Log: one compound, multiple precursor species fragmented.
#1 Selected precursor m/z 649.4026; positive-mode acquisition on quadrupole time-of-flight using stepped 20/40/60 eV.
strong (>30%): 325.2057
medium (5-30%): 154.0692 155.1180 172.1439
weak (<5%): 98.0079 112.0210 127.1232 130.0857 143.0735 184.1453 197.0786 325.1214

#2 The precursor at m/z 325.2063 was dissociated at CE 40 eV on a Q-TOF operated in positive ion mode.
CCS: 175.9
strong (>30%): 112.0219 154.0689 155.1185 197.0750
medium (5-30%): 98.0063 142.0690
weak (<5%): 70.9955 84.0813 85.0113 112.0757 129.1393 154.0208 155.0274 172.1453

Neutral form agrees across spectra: 324.1977 from 649.4026 as [2M+H]+; 324.1990 from 325.2063 as [M+H]+.
Question: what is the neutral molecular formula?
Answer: C16H28N4OS
Question: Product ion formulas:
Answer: from the [M+H]+ precursor, 197.0750 C9H13N2OS+; 155.1185 C8H15N2O+; 154.0689 C8H12NS+; 112.0219 C5H6NS+; 98.0063 C4H4NS+
Question: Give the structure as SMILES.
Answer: CC(C)Cc1ncc(CNC(=O)N2CCC(CN(C)C)C2)s1
